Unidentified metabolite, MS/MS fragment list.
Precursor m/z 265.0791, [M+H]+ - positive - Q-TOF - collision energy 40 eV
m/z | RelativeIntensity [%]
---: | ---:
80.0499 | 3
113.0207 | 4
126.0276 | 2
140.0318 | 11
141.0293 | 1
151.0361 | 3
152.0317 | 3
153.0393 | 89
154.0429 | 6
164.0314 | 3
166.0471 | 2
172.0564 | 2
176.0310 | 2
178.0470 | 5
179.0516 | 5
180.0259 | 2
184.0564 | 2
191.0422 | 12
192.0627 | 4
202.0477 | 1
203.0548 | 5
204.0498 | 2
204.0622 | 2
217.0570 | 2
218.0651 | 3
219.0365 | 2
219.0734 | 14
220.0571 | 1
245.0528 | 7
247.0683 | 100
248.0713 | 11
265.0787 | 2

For [M+H]+ the neutral molecule weighs 265.0791 - 1.0073 = 264.0718.
Filtering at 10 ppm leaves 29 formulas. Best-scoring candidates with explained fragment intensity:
C8H8N8O3 -0.4 ppm, 84%
C8H16N4O2S2 +1.3 ppm, 91%
C13H10F2N2O2 +3.0 ppm, 94%
C6H7F3N8O +8.8 ppm, 77%
C8H13FN4O3S +9.8 ppm, 83%
The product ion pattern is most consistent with C13H10F2N2O2 (mass error +3.0 ppm, RDBE 9).
Fragment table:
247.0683 C13H9F2N2O+, loss of water (H2O)
219.0734 C12H9F2N2+, loss of formic acid (or H2O + CO) (CH2O2)
218.0651 C12H8F2N2+, loss of CH3O2
203.0548 C12H7F2N+, loss of CH4NO2
191.0422 C10H5F2N2+, loss of C3H6O2 (methyl acetate or propionic acid)
113.0207 C6H3F2+, loss of C7H8N2O2
Matched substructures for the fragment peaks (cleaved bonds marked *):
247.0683 *C(=O)c1nn(-c2cccc(F)c2F)c2c1CCC2
219.0734 *c1nn(-c2cccc(F)c2F)c2c1CCC2
218.0651 *c1nn(-c2cccc(F)c2F)c2c1CCC2
113.0207 *c1cccc(F)c1F
Identified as O=C(O)c1nn(-c2cccc(F)c2F)c2c1CCC2 (molecular formula C13H10F2N2O2).
